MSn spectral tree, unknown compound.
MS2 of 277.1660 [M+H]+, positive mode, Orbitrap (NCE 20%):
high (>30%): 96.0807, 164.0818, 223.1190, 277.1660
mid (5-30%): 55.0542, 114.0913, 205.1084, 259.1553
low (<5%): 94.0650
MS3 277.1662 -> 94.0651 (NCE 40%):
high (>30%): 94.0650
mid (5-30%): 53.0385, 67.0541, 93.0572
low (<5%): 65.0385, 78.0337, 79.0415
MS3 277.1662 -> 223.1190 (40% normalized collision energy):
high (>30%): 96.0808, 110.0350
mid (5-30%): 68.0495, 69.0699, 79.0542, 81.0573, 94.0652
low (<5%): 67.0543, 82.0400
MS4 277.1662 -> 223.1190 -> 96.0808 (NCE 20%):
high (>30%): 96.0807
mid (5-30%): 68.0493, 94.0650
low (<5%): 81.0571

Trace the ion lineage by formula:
C14H21N4O2+ -(C8H13N3O2)-> C6H8N+
C14H21N4O2+ -(C4H6)-> C10H15N4O2+ -(C4H5N3O2)-> C6H10N+
Formula: C14H20N4O2
Smiles: O=C(Nc1cnn(CC2CC2)c1)N1CC(O)C2(CC2)C1
